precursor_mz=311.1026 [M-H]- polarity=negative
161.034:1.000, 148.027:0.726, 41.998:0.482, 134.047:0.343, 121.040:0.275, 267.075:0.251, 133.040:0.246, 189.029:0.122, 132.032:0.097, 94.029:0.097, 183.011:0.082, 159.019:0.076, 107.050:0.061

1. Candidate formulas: C13H20F3O3P (-1.1 ppm), C10H13FN8O3 (+1.3 ppm), C11H21ClN2O6 (+3.4 ppm), C17H16N2O4 (-3.6 ppm), C13H12N8O2 (+5.0 ppm); 27 CHNOPSFCl formulas within 5 ppm
2. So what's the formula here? C17H16N2O4
3. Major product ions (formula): 267.075 C15H11N2O3-, 189.029 C9H5N2O3-, 161.034 C8H5N2O2-, 148.027 C7H4N2O2-, 134.047 C7H6N2O-, 133.040 C7H5N2O-, 121.040 C6H5N2O-, 41.998 CNO-
4. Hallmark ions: 41.998 = cyanate
5. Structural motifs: amide; lactam; methoxy; benzene ring
6. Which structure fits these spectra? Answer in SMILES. COc1c(C)cccc1C(=O)Nc1ccc2c(c1)NC(=O)CO2
7. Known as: 2-methoxy-3-methyl-N-(3-oxo-3,4-dihydro-2H-1,4-benzoxazin-6-yl)benzamide
8. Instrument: Orbitrap ID-X
9. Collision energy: NCE 60%
